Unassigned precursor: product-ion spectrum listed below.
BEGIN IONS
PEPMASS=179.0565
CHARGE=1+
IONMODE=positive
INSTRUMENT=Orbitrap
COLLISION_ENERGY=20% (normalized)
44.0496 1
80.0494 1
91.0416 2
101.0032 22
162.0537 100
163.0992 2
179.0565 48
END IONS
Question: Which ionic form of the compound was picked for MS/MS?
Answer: [M+H]+
Question: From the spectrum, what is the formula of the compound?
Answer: C7H6N4O2
Question: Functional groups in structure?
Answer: benzene ring
Question: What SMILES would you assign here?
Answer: c12ccccc1[n+]([O-])nc(N)[n+]2[O-]
Question: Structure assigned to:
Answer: Tirapazamine
